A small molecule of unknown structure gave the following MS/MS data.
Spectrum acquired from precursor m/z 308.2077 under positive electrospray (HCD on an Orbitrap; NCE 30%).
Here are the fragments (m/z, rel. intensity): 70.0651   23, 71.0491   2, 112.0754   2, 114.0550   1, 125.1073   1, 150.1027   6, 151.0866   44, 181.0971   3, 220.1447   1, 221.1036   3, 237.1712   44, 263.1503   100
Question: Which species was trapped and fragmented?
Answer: [M+H]+
Question: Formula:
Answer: C15H25N5O2
Question: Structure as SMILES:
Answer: CCNC(=O)N1CCC(NC(=O)c2cc(C(C)C)nn2C)C1
